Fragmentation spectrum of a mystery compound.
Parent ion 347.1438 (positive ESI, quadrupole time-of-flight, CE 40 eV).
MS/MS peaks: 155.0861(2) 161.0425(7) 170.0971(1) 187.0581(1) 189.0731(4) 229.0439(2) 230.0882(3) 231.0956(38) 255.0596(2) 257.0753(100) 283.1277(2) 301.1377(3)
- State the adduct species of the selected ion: [M+H]+
- What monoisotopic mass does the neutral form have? 346.1351
- Which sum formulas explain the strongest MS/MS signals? 257.0753 C14H13N2OS+, 231.0956 C13H15N2S+
- Formula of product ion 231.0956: C13H15N2S+
- What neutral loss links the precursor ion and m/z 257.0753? C4H10O2
- Molecular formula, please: C18H22N2O3S
- Groups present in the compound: amide; alcohol; benzene ring; thiazole
- What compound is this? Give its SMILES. Cc1sc(NC(=O)C(C)(O)C(C)O)nc1-c1ccc2c(c1)CCC2
- What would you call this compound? N-[4-(2,3-dihydro-1H-inden-5-yl)-5-methyl-1,3-thiazol-2-yl]-2,3-dihydroxy-2-methylbutanamide
